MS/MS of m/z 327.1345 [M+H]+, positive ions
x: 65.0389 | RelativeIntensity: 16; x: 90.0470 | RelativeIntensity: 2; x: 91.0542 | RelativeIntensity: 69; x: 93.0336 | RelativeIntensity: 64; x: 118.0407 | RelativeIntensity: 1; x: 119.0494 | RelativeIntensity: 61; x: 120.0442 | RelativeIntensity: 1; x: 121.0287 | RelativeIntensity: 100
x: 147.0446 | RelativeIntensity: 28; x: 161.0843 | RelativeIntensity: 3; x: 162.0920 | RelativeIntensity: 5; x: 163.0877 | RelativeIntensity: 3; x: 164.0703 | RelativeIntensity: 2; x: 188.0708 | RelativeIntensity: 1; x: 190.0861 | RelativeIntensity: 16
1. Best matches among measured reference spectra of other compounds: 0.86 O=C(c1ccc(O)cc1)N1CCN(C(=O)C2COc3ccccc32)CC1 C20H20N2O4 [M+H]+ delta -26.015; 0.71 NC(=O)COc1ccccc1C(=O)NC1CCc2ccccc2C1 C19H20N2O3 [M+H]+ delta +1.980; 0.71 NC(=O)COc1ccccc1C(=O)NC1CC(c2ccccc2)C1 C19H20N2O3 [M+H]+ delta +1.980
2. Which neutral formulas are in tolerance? C18H18N2O4 (+1.7 ppm), C16H23FN2S2 (-4.4 ppm), C16H15FN6O (-5.9 ppm), C18H18F4O (-6.6 ppm); 54 CHNOPSFCl formulas within 10 ppm
3. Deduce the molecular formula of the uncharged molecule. C18H18N2O4
4. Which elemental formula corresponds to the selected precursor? C18H19N2O4+
5. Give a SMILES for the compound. O=C(NCCNC(=O)c1ccc2c(c1)COC2)c1ccc(O)cc1
6. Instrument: Bruker timsTOF Pro 2
7. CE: 60 eV
8. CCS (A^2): 184.6
